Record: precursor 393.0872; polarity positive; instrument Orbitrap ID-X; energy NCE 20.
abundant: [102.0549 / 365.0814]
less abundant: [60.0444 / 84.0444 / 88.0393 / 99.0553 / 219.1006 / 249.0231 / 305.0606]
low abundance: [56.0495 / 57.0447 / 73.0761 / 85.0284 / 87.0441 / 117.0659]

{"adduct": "[M+H]+", "formula": "C16H14ClFN6O3", "class": "Azoles / Tetrazoles", "smiles": "NC(CC(=O)O)Cn1nnc(-c2ccc(Oc3ncc(Cl)cc3F)cc2)n1"}
